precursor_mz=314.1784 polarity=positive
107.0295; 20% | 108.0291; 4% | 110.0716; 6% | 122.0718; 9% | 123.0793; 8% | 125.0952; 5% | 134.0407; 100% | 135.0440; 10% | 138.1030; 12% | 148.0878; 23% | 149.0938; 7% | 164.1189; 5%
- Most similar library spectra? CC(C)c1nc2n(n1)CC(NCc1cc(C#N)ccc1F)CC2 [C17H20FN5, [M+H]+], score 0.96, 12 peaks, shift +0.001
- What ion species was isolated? [M+H]+
- Molecular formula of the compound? C17H20FN5
- Precursor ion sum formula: C17H21FN5+
- Structure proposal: c12nc(C(C)C)nn1CC(NCc1ccc(C#N)cc1F)CC2
- Which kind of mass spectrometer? Bruker timsTOF Pro 2
- Collision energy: 60 eV
- Collision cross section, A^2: 179.2
